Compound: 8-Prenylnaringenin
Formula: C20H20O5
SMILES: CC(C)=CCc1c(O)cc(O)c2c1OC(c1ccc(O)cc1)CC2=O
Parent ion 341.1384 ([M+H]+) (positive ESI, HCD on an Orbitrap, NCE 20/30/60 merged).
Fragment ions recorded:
55.0176 117 C3H3O+
81.0332 33 C5H5O+
97.0281 37 C5H5O2+
107.0488 66 C7H7O+
121.0644 66 C8H9O+
137.0234 50 C7H5O3+
141.0179 150
147.0437 53 C9H7O2+
165.0180 993 C8H5O4+
183.0286 657
191.0336 52 C10H7O4+
221.0809 75 C12H13O4+
285.0757 999 C16H13O5+
341.1380 582 C20H21O5+
